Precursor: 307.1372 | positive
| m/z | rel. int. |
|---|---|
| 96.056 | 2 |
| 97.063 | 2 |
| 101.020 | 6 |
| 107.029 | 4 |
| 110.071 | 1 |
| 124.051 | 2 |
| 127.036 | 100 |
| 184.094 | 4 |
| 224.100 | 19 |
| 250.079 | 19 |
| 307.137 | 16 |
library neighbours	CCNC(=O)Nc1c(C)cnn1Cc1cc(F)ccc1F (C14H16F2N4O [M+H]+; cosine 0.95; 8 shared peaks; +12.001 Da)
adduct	[M+H]+
candidate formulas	C14H23FO4S (-0.6 ppm), C10H14N10O2 (-0.6 ppm), C15H16F2N4O (+2.3 ppm), C10H19FN6O2S (+8.2 ppm); 33 CHNOPSFCl formulas within 10 ppm
formula	C15H16F2N4O
precursor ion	C15H17F2N4O+
smiles	Cc1cnn(Cc2cc(F)ccc2F)c1NC(=O)NC1CC1
name	3-cyclopropyl-1-{1-[(2,5-difluorophenyl)methyl]-4-methyl-1H-pyrazol-5-yl}urea
instrument	Bruker timsTOF Pro 2
collision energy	stepped 20/40/60 eV
ccs	167.8
